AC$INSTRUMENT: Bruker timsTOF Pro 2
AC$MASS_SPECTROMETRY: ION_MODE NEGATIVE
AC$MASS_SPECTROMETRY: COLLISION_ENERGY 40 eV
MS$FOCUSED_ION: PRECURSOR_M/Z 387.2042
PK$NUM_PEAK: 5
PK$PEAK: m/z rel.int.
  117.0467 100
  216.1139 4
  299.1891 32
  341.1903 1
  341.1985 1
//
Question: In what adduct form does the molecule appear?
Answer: [M+HCOO]-
Question: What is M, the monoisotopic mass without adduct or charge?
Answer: 342.2056
Question: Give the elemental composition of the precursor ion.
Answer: C20H27N4O4-
Question: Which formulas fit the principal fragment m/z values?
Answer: 299.1891 C17H23N4O-, 216.1139 C12H14N3O-, 117.0467 C7H5N2-
Question: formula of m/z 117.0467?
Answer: C7H5N2-
Question: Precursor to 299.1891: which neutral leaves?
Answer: C3H4O3
Question: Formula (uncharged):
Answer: C19H26N4O2
Question: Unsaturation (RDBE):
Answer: 9
Question: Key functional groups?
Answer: amide; benzene ring; piperidine; imidazole
Question: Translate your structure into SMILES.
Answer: CC(=O)N1CCCCC1CC(=O)NCCCn1cnc2ccccc21
